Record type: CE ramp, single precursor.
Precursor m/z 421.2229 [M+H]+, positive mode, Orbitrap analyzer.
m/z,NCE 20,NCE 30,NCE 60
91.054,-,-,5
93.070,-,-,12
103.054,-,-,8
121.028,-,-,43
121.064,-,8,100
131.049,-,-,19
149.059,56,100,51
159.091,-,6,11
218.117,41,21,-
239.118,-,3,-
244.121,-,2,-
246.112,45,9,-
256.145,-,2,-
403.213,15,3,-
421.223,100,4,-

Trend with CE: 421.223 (C24H29N4O3+) dominant early, 121.064 (C8H9O+) dominant late.
1. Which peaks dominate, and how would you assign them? 403.213 C24H27N4O2+; 246.112 C14H16NO3+; 218.117 C13H16NO2+; 159.091 C10H11N2+; 149.059 C9H9O2+; 131.049 C9H7O+; 121.064 C8H9O+; 121.028 C7H5O2+
2. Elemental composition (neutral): C24H28N4O3
3. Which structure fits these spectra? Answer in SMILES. N(Cc1nc2ccccc2n1CC)C(=O)C1CCCN1C(=O)c1ccccc1OCC
